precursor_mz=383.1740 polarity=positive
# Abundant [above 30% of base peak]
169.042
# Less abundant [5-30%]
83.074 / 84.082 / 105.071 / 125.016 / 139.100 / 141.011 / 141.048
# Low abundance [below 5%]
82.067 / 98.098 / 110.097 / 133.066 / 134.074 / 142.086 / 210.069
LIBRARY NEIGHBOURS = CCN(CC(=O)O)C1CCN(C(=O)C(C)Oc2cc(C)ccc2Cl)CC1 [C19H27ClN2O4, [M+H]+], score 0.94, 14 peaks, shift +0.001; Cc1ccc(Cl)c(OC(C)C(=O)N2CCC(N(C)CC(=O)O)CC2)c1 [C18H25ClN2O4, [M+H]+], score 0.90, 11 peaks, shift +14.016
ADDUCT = [M+H]+
CANDIDATE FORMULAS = C19H27ClN2O4 (+2.1 ppm), C11H25F3N4O7 (-2.1 ppm), C14H27FN4O5S (-5.0 ppm), C19H28Cl2N4 (-6.2 ppm); 89 CHNOPSFCl formulas within 10 ppm
FORMULA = C19H27ClN2O4
PRECURSOR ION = C19H28ClN2O4+
FRAGMENTS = 169.042 C9H10ClO+; 141.048 C8H10Cl+; 139.100 C8H13NO+; 125.016 C7H6Cl+; 84.082 C5H10N+
DIAGNOSTIC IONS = 125.016 = chlorobenzyl; 84.082 = tetrahydropyridinium (piperidine type)
GROUPS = carboxylic acid; amide; tertiary amine; benzene ring; piperidine; aryl chloride
SMILES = CCN(CC(=O)O)C1CCN(C(=O)C(C)Oc2ccc(Cl)cc2C)CC1
NAME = 2-({1-[2-(4-chloro-2-methylphenoxy)propanoyl]piperidin-4-yl}(ethyl)amino)acetic acid
INSTRUMENT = Bruker timsTOF Pro 2
COLLISION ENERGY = 40 eV
CCS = 185.5
